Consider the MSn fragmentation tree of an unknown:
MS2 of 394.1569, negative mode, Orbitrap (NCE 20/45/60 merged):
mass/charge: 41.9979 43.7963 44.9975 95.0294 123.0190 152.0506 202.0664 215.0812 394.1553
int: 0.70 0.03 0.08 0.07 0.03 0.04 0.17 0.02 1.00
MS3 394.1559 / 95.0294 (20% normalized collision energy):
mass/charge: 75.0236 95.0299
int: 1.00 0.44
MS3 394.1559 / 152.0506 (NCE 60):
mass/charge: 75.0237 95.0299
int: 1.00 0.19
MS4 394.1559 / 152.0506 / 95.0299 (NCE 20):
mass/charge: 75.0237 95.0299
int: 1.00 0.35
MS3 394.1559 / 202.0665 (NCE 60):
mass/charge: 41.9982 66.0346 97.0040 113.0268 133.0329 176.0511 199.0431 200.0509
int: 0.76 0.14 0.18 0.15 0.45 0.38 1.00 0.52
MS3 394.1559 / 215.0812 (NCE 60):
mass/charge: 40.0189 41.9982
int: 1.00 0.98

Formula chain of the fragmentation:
C22H21FN3O3-, minus C16H17N3O3 gives C6H4F-
C22H21FN3O3-, minus C11H15FN2O3 gives C11H6N-
C22H21FN3O3-, minus C10H10FNO gives C12H11N2O2-
adduct: [M-H]-
formula: C22H22FN3O3
smiles: Cc1ccc(CN2C(=O)NC3(CCCN(C(=O)c4cccc(F)c4)C3)C2=O)cc1
